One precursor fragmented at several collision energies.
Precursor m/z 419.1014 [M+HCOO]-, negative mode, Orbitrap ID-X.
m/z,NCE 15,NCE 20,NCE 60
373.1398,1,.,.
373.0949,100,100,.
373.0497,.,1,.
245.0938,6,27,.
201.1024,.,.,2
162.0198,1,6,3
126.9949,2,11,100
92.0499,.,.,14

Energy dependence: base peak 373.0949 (C19H18ClN2O4-) at low CE -> 126.9949 (C6H4ClO-) at high CE.
Determine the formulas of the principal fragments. 373.0949 C19H18ClN2O4-, 245.0938 C13H13N2O3-, 126.9949 C6H4ClO-, 92.0499 C6H6N-
Which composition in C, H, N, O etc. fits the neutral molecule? C19H19ClN2O4
Tentative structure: c1(NC(=O)N2CCC(Oc3ccccc3Cl)CC2)cccc(C(=O)O)c1
